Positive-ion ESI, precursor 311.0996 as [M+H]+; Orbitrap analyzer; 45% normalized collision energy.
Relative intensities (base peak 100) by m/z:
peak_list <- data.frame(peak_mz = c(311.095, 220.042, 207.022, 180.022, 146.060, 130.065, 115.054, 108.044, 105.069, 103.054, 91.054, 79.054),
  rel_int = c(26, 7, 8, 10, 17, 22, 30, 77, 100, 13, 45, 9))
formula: C15H13F3N2O2
fragments: 146.060 C9H8NO+; 108.044 C6H6NO+; 91.054 C7H7+
rdbe: 9
